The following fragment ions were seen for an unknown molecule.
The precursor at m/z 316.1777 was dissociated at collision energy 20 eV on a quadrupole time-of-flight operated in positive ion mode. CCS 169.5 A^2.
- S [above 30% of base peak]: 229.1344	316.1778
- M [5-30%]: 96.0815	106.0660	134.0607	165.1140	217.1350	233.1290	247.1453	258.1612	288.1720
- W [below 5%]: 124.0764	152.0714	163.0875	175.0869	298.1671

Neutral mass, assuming [M+H]+: 316.1777 - 1.0073 = 315.1704 Da.
Filtering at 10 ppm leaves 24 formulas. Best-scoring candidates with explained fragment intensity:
C13H22FN5O3 -0.8 ppm, 89%
C16H21N5O2 +2.9 ppm, 100%
C11H22ClN9 +5.6 ppm, 84%
C11H19F2N9 -8.6 ppm, 62%
Going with C16H21N5O2 here - most fragments fit it, +2.9 ppm off, RDBE 9.
Top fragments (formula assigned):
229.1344 C14H17N2O+, loss of C2H5N3O
217.1350 C13H17N2O+, loss of C3H5N3O
165.1140 C8H13N4+, loss of C8H9NO2
134.0607 C8H8NO+, loss of C8H14N4O
106.0660 C7H8N+, loss of C9H14N4O2
Candidate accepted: CCc1ccnc(C(=O)N2CCCC(O)(Cn3ccnn3)C2)c1, C16H21N5O2.
